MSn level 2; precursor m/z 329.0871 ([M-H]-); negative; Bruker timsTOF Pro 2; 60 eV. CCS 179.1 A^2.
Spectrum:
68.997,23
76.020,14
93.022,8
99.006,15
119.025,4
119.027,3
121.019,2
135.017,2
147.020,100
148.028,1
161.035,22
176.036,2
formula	C13H13F3N4O3
smiles	Cc1noc(C(C)NC(=O)c2ccc(OCC(F)(F)F)nc2)n1
